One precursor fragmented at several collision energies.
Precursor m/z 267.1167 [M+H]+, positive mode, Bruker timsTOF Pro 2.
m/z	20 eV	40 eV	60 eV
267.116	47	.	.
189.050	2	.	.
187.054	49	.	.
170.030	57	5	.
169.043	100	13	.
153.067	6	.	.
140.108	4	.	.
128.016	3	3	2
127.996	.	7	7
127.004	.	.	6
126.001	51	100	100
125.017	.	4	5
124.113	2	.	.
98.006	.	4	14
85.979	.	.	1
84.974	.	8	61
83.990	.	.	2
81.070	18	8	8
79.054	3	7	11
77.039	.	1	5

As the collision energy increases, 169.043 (C7H9N2OS+) gives way to 126.001 (C5H4NOS+) as the dominant ion.
Fragments	187.054 C7H11N2O2S+, 169.043 C7H9N2OS+, 126.001 C5H4NOS+, 98.006 C4H4NS+, 81.070 C6H9+, 79.054 C6H7+
Formula	C13H18N2O2S
Smiles	Cc1nscc1C(=O)N1CCOCC12CCCC2
